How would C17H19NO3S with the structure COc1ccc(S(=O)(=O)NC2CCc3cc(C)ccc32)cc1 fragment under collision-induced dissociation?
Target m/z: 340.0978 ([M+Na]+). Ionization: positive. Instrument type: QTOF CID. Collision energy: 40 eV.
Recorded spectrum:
91.0539 7 C7H7+
92.0496 4
116.0636 6 C9H8+
129.0677 2
130.0741 3
131.0858 100 C10H11+
134.0951 4
